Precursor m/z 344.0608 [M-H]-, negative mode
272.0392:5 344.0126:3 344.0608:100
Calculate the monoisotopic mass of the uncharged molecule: 345.0680
Formula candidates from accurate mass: C17H13ClFN3O2 (+0.1 ppm), C12H10F3N5O4 (-1.2 ppm), C14H14ClF2N3O3 (-3.2 ppm), C10H10ClF2N9O (+4.6 ppm), C9H19N3O7S2 (+4.7 ppm); 42 CHNOPSFCl formulas within 5 ppm
What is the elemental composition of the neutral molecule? C17H13ClFN3O2
Looking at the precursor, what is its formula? C17H12ClFN3O2-
Give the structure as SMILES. n1c(C(=O)OCC)nc(Nc2ccc(F)c(Cl)c2)c2ccccc12
Which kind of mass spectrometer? Orbitrap ID-X
CE: 20% (normalized)
